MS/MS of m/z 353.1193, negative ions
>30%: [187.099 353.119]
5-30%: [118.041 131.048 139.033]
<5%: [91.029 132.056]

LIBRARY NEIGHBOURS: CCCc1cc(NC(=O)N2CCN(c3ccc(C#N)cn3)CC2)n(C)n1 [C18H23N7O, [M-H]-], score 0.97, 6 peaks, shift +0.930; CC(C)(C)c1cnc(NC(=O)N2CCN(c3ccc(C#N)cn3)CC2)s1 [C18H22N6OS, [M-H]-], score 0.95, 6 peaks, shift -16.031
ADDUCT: [M-H]-
FORMULA: C17H18N6OS
SMILES: N#Cc1ccc(N2CCN(C(=O)Nc3nc(C4CC4)cs3)CC2)nc1
INSTRUMENT: Bruker timsTOF Pro 2
COLLISION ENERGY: 20/40/60 eV combined
CCS: 206.7
